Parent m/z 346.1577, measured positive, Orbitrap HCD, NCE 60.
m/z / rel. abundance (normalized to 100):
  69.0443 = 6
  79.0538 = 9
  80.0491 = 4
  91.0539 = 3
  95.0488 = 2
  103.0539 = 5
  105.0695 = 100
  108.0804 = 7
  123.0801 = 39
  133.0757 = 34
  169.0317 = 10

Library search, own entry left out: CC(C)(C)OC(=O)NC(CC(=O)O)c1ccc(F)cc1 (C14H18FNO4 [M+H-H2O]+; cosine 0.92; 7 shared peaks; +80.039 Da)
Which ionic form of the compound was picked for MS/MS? [M+H]+
State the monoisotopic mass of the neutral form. 345.1511
State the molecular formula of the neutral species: C18H23N3O2S
Which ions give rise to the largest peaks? 169.0317 C8H9O2S+; 133.0757 C8H9N2+; 108.0804 C7H10N+; 105.0695 C8H9+; 79.0538 C6H7+
Total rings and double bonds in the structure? 9
Groups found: sulfonamide; benzene ring; piperidine; pyrrolidine; imidazole
What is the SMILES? Cc1ccc(S(=O)(=O)N2C3CCC2CC(n2ccnc2)C3)c(C)c1
